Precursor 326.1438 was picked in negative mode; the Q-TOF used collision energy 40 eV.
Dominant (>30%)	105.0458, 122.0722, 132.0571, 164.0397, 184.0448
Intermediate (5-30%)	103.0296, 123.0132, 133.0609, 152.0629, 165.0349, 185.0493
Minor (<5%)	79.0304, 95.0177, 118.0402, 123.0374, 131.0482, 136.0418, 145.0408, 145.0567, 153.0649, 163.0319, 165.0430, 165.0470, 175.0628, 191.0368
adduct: [M-H]-
formula: C14H19F2N5O2
precursor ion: C14H18F2N5O2-
fragments: 122.0722 C6H8N3-; 105.0458 C6H5N2-; 103.0296 C6H3N2-
smiles: CC(=O)NC(C)(C)c1noc(Cc2c(C)nn(C(F)F)c2C)n1
